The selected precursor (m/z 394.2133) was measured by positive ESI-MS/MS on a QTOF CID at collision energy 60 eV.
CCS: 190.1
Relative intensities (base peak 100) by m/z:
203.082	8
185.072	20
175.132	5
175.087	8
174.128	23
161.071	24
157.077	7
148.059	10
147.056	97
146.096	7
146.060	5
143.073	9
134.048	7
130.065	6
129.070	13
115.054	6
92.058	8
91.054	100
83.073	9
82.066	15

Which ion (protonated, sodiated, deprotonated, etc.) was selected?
[M+H]+
Monoisotopic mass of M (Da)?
393.2052
Which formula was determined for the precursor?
C23H28N3O3+
Q: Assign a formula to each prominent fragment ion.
161.071 C9H9N2O+; 147.056 C8H7N2O+; 91.054 C7H7+
Anything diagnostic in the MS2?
91.054 = benzyl/tropylium
Which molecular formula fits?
C23H27N3O3
Structural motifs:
amide, alcohol, benzene ring, piperidine, imidazole
Inferred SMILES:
O=C(CCCc1ccc2[nH]c(=O)[nH]c2c1)N1CCCC(CO)(c2ccccc2)C1
